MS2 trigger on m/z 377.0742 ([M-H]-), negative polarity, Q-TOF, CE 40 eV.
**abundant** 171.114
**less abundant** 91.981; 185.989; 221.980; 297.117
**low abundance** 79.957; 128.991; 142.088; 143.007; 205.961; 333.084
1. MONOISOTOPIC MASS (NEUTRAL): 378.0816
2. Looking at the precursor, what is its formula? C15H19ClFN2O4S-
3. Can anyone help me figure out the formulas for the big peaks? 221.980 C7H6ClFNO2S-; 205.961 C7H4ClFO2S-; 171.114 C8H15N2O2-; 91.981 CH2NO2S-
4. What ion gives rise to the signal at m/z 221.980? C7H6ClFNO2S-
5. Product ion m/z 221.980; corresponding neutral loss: C8H13NO2
6. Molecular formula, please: C15H20ClFN2O4S
7. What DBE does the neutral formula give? 6
8. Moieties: carboxylic acid, tertiary amine, sulfonamide, benzene ring, piperidine, aryl fluoride, aryl chloride
9. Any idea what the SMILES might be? CN(CC(=O)O)C1CCN(S(=O)(=O)Cc2ccc(F)c(Cl)c2)CC1
10. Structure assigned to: 2-({1-[(3-chloro-4-fluorophenyl)methanesulfonyl]piperidin-4-yl}(methyl)amino)acetic acid
